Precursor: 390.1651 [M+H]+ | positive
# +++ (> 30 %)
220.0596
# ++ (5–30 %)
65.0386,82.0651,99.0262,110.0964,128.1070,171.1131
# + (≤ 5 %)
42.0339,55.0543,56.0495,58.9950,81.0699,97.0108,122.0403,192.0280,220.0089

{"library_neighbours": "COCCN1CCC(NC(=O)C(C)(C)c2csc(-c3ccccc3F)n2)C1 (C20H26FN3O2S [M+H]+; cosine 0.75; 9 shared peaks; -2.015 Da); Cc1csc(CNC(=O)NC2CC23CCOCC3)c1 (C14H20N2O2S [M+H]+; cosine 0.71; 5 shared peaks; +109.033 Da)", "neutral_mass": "389.1573", "formula": "C20H24FN3O2S", "smiles": "CC(C)(NC(=O)OC1CN2CCC1CC2)c1csc(-c2ccc(F)cc2)n1", "name": "Ibiglustat", "instrument": "Orbitrap ID-X", "collision_energy": "60% (normalized)"}
